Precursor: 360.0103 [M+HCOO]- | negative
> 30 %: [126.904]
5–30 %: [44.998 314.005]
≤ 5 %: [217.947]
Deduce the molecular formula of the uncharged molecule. C12H14INO
Which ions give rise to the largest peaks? 314.005 C12H13INO-, 126.904 I-
Characteristic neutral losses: CH2O2 (formic acid from the adduct) to 314.005
Can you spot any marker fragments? 126.904 = iodide
Can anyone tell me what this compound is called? N-(4-iodophenyl)cyclopentanecarboxamide
Structure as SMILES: O=C(Nc1ccc(I)cc1)C1CCCC1
Which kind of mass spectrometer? Orbitrap ID-X
CE: 60% (normalized)
